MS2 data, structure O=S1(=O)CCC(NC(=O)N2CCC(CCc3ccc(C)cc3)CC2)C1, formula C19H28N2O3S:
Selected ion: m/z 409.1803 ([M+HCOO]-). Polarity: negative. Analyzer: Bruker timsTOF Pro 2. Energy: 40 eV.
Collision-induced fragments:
strong | 78.987 [CH3O2S-]
medium | 63.963 [O2S-] 271.182 [C17H23N2O-] 363.177 [C19H27N2O3S-]
weak | 245.168 299.210 [C19H27N2O-] 363.168
CCS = 210.4
